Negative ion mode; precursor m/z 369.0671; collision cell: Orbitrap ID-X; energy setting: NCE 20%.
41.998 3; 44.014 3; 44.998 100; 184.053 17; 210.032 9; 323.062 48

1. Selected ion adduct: [M+HCOO]-
2. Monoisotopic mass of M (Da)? 324.0699
3. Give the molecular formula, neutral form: C15H17ClN2O2S
4. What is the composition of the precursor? C16H18ClN2O4S-
5. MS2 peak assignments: 323.062 C15H16ClN2O2S-; 210.032 C10H9ClNO2-; 41.998 CNO-
6. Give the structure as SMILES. Clc1cccc(C(O)CCNC(=O)NCc2cccs2)c1
